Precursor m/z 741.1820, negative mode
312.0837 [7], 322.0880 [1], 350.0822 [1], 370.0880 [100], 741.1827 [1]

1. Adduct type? [2M-H]-
2. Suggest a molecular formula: C15H18FN3O5S
3. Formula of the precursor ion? C30H35F2N6O10S2-
4. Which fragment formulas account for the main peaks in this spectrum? 370.0880 C15H17FN3O5S-
5. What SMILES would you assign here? C(C)(C)n1nc(NS(=O)(=O)c2ccc(OCC(=O)O)c(F)c2)cc1C
6. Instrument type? Bruker timsTOF Pro 2
7. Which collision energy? 20 eV
8. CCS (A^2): 247.2
